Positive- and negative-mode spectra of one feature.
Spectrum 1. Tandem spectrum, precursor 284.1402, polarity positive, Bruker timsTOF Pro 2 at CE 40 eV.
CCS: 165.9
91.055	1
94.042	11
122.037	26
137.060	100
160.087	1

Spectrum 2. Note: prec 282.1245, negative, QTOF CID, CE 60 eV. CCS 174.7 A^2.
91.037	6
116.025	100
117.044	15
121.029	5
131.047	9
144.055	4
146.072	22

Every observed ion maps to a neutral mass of 283.1329 from 284.1402 as [M+H]+, 283.1318 from 282.1245 as [M-H]-.
{"formula": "C16H17N3O2", "fragments": "from the [M-H]- precursor, 146.072 C8H8N3-; 144.055 C8H6N3-; 131.047 C7H5N3-; 121.029 C7H5O2-; 117.044 C7H5N2-", "name": "2-{[(3-hydroxy-4-methoxyphenyl)methyl](methyl)amino}-6-methylpyridine-3-carbonitrile", "smiles": "COc1ccc(CN(C)c2nc(C)ccc2C#N)cc1O"}
